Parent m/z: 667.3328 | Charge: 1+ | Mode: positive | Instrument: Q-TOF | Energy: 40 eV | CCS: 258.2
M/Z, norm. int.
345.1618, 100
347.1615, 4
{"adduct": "[2M+Na]+", "neutral_mass": "322.1715", "formula": "C17H26N2O2S"}
